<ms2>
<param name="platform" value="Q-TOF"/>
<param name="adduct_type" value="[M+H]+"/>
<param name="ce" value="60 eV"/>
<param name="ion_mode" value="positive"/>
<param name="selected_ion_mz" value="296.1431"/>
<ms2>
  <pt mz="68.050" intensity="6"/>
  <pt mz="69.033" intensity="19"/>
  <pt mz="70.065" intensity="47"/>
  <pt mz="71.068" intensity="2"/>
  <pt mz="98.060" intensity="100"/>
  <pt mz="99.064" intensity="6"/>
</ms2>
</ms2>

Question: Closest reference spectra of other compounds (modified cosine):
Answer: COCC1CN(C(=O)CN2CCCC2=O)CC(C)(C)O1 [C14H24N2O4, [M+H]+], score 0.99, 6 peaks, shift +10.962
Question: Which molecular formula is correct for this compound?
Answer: C14H21N3O2S
Question: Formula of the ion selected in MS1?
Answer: C14H22N3O2S+
Question: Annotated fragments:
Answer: 98.060 C5H8NO+; 70.065 C4H8N+; 69.033 C4H5O+; 68.050 C4H6N+
Question: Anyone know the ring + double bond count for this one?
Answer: 6
Question: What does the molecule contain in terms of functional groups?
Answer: amide, lactam, tertiary amine, thiophene
Question: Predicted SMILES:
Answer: CN(C)C(CNC(=O)CN1CCCC1=O)c1cccs1
Question: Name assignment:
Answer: N-[2-(dimethylamino)-2-(thiophen-2-yl)ethyl]-2-(2-oxopyrrolidin-1-yl)acetamide
